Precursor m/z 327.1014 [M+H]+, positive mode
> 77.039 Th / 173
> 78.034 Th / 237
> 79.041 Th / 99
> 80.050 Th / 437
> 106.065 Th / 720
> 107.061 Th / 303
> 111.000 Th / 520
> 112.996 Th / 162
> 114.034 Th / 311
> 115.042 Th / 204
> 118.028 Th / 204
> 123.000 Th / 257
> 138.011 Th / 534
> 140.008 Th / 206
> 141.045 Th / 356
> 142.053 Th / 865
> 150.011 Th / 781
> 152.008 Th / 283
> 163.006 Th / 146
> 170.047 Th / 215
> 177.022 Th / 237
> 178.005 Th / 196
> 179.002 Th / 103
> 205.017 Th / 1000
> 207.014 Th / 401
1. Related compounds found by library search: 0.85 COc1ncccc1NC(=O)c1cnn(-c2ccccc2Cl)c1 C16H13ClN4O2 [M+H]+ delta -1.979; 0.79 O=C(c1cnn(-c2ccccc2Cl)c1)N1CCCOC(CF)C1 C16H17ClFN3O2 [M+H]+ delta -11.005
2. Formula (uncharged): C17H15ClN4O
3. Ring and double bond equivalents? 12
4. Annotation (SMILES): CC(NC(=O)c1cnn(-c2ccccc2Cl)c1)c1cccnc1
5. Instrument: Bruker timsTOF Pro 2
6. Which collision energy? 60 eV
7. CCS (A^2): 186.3
